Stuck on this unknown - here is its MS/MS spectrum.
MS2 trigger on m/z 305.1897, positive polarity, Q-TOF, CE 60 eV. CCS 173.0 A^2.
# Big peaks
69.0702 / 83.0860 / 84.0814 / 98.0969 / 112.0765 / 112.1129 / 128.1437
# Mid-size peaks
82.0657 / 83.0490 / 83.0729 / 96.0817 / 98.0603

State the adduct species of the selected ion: [M+H]+
Anyone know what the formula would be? C14H28N2O3S
Annotated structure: CCS(=O)(=O)CC(C)NC(=O)N1CCC(C(C)C)CC1
